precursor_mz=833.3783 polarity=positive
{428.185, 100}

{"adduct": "[2M+Na]+", "formula": "C25H27NO4", "precursor_ion": "C50H54N2NaO8+", "instrument": "Bruker timsTOF Pro 2", "collision_energy": "40 eV", "ccs": "284.2"}
